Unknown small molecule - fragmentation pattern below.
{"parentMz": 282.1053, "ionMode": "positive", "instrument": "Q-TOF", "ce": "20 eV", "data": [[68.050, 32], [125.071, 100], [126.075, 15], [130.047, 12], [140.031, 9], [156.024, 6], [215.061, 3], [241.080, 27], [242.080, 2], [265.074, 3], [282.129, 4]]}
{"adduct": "[M+H]+", "neutral_mass": "281.0976", "formula": "C13H13F2N3O2", "smiles": "CC(CC#N)N(C)C(=O)C(=O)Nc1cc(F)cc(F)c1"}
